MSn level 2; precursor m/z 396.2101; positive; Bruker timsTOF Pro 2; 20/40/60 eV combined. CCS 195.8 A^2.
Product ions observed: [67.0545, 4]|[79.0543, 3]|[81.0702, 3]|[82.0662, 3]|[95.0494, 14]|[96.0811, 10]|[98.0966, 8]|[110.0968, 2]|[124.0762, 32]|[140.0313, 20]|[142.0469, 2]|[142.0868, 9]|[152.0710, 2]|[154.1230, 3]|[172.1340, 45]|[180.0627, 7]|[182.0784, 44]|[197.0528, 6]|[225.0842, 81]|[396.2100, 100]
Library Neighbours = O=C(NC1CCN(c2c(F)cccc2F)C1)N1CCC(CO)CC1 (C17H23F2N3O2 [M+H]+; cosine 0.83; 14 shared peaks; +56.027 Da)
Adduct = [M+H]+
Formula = C20H27F2N3O3
Rdbe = 8
Groups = alcohol; aniline nitrogen; urea; benzene ring; piperidine; pyrrolidine; aryl fluoride
Smiles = O=C(NC1CCN(c2c(F)cccc2F)C1)N1CCC2(CC1)CC(O)CCO2
